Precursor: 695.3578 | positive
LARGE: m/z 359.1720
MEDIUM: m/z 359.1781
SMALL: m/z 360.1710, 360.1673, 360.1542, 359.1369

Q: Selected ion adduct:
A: [2M+Na]+
Q: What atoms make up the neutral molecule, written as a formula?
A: C21H24N2O2
Q: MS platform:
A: Bruker timsTOF Pro 2
Q: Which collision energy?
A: 40 eV
Q: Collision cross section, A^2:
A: 266.7
